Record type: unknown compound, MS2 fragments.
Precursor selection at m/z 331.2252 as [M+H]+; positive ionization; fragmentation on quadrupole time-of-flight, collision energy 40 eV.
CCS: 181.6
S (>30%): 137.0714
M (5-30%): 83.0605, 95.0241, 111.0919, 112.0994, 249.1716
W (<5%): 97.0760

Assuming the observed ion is [M+H]+, M is 331.2252 - 1.0073 = 330.2179 Da.
17 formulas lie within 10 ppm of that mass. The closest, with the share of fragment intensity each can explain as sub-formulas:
C14H27FN6O2 -0.1 ppm, 94%
C15H31N4O2P -1.6 ppm, 94%
C17H26N6O +3.4 ppm, 100%
C14H30N6OS -6.8 ppm, 94%
C17H26N6O is favoured by the fragmentation data (+3.4 ppm; RDBE 8).
Diagnostic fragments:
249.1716 C13H21N4O+, loss of C4H6N2
137.0714 C7H9N2O+, loss of C10H18N4
112.0994 C6H12N2+, loss of C11H15N4O
111.0919 C6H11N2+, loss of C11H16N4O
95.0241 C4H3N2O+, loss of C13H24N4
83.0605 C4H7N2+, loss of C13H20N4O
Substructures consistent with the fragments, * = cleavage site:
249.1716 *C1CN(C(=O)c2cnn(CCC)c2)CCN1CC
137.0714 *C(=O)c1cnn(CCC)c1
112.0994 *C1CN(*)CCN1CC
111.0919 *c1cnn(CCC)c1
Best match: CCCn1cc(C(=O)N2CCN(CC)C(c3nccn3C)C2)cn1 [C17H26N6O]
